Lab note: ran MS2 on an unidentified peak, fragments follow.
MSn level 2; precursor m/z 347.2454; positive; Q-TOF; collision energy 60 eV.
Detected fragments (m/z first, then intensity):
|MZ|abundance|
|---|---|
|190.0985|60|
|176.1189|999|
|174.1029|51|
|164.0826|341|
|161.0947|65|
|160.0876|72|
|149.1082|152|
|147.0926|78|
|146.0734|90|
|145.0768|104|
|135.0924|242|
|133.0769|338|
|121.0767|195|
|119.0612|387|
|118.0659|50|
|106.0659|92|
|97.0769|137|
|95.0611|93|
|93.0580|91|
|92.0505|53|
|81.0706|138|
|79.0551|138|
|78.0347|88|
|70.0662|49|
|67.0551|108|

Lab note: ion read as [M+H]+, so M = 347.2454 - 1.0073 = 346.2381 Da.
Considering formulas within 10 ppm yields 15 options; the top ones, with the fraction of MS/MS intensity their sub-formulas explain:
C19H30N4O2 +3.6 ppm, 98%
C24H30N2 -8.0 ppm, 60%
C12H27FN10O +8.1 ppm, 40%
Result: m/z 176.1189 explained (C10H14N3+, C19H30N4O2); not explained (C24H30N2).
Formula C19H30N4O2 matches the most product ion signal (+3.6 ppm, 7 rings plus double bonds).
Annotated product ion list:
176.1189 C10H14N3+, loss of C9H17NO2
164.0826 C8H10N3O+, loss of C11H21NO
135.0924 C8H11N2+, loss of C11H20N2O2
133.0769 C8H9N2+, loss of C11H22N2O2
119.0612 C7H7N2+, loss of C12H24N2O2
Rough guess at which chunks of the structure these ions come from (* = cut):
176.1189 *c1cccc(N2CCN(C)CC2)n1
All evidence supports C19H30N4O2 with the connectivity N(C(=O)c1cccc(N2CCN(C)CC2)n1)C(CCO)C1CCCC1.
